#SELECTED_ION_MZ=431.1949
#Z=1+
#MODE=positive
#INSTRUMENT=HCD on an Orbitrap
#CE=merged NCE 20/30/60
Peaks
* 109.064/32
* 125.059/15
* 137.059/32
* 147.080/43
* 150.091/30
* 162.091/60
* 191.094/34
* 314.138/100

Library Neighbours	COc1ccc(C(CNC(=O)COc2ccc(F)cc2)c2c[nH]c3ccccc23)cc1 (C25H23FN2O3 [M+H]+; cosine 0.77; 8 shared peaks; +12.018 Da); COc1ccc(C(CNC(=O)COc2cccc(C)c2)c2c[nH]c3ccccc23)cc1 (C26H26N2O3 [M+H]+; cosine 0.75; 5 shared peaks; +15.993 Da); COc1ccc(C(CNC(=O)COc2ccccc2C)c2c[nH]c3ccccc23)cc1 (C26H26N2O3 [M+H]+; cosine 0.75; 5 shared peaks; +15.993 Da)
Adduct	[M+H]+
Neutral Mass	430.1893
Formula	C26H26N2O4
Smiles	COc1ccc(OCC(=O)NCC(c2ccc(OC)cc2)c2c[nH]c3ccccc23)cc1
